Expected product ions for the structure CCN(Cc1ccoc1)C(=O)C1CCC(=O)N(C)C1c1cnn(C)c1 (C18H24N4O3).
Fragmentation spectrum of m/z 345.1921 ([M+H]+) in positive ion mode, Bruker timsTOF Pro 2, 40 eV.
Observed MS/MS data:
abundant, above 30% of base peak: [220.1085 [C11H14N3O2+] 192.1137 [C10H14N3O+] 189.0667 [C10H9N2O2+] 178.0982 [C9H12N3O+] 147.0560 [C8H7N2O+] 124.0875 [C6H10N3+] 121.0766 [C7H9N2+]]
less abundant, 5-30%: [161.0718 [C9H9N2O+] 150.1032 [C8H12N3+] 135.0561 [C7H7N2O+] 133.0765 [C8H9N2+] 119.0609 [C7H7N2+]]
